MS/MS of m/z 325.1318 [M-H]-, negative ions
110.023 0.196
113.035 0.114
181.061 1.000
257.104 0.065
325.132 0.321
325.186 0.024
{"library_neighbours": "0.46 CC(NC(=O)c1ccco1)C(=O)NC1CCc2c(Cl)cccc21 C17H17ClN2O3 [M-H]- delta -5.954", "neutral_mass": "326.1379", "candidate_formulas": "C17H18N4O3 (+3.6 ppm), C17H26O2S2 (+5.1 ppm), C14H22N4O3S (-6.7 ppm), C12H18F4N4O2 (+7.6 ppm); 43 CHNOPSFCl formulas within 10 ppm", "formula": "C17H18N4O3", "smiles": "N(CCc1cn2ccccc2n1)C(=O)CCNC(=O)c1ccco1", "instrument": "Bruker timsTOF Pro 2", "collision_energy": "20 eV", "ccs": "172.0"}
